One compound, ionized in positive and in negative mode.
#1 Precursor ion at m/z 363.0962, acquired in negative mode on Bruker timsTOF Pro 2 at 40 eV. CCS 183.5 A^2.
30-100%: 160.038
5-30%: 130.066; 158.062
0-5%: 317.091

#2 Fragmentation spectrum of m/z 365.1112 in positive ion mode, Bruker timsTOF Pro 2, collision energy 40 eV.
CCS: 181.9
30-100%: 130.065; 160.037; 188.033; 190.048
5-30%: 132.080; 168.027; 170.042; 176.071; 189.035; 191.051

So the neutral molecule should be 364.1035 from 363.0962 as [M-H]-; 364.1039 from 365.1112 as [M+H]+.
1. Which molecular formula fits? C18H15F3N2O3
2. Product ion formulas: from the [M-H]- precursor, 160.038 C7H5F3N-; 158.062 C10H8NO-; 130.066 C9H8N-
3. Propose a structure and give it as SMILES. Cc1nc(C(F)(F)F)ccc1C(=O)N1Cc2ccccc2CC1C(=O)O
